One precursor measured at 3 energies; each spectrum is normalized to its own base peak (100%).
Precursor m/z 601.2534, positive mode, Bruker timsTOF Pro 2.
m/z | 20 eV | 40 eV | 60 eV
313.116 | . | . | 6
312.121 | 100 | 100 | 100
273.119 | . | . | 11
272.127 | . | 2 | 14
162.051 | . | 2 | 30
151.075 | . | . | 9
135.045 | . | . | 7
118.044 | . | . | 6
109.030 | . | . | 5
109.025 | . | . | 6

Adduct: [2M+Na]+
Candidate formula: C16H19NO4
Structure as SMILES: COc1ccc(C(CO)N(C)C(=O)c2occc2C)cc1
